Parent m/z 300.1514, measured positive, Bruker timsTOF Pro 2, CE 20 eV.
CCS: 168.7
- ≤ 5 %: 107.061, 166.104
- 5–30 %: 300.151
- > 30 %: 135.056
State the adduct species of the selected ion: [M+H]+
State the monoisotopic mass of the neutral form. 299.1434
Candidate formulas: C11H26ClN3O2S (+2.3 ppm), C17H18FN3O (+2.5 ppm), C17H21N3S (-5.0 ppm), C13H27Cl2NO2 (+7.5 ppm); 25 CHNOPSFCl formulas within 10 ppm
Determine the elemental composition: C17H18FN3O
Main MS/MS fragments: 135.056 C7H7N2O+
Groups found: amide, benzene ring, pyrrolidine, pyrimidine, aryl fluoride
Molecular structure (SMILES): c1ccc(C2CCCN2C(=O)CCc2ncccn2)cc1F
